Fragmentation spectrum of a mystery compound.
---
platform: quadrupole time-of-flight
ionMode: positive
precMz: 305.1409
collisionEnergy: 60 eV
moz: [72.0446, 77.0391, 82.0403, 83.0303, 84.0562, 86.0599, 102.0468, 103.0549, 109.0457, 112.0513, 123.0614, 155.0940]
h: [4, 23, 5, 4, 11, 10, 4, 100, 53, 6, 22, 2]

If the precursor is [M+H]+, then M = 305.1409 - 1.0073 = 304.1336 Da.
36 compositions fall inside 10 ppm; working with C15H17FN4O2 (+0.2 ppm; RDBE 9).
Peak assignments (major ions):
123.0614 C8H8F+, loss of C7H10N4O2
109.0457 C7H6F+, loss of C8H12N4O2; fluorobenzyl
86.0599 C4H8NO+, loss of C11H10FN3O
84.0562 C3H6N3+, loss of C12H12FNO2
82.0403 C3H4N3+, loss of C12H14FNO2
77.0391 C6H5+, loss of C9H13FN4O2; phenyl
72.0446 C3H6NO+, loss of C12H12FN3O
Which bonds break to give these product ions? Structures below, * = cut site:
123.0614 *CCc1ccccc1F
109.0457 *Cc1ccccc1F
86.0599 *C1CN(*)CCO1
84.0562 *C(*)c1nc[nH]n1
Identified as O=C(CCc1ccccc1F)N1CCOC(c2nc[nH]n2)C1 (molecular formula C15H17FN4O2).
